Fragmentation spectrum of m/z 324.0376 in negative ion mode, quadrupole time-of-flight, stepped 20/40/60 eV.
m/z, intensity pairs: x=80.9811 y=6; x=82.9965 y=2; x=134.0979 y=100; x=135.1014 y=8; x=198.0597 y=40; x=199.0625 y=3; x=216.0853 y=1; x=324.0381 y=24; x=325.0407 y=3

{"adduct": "[M-H]-", "precursor_ion": "C14H14NO4S2-", "formula": "C14H15NO4S2", "rdbe": "8", "groups": "carboxylic acid; aniline nitrogen; sulfonamide; benzene ring; thiophene", "name": "5-{[2-(propan-2-yl)phenyl]sulfamoyl}thiophene-3-carboxylic acid", "smiles": "CC(C)c1ccccc1NS(=O)(=O)c1cc(C(=O)O)cs1"}
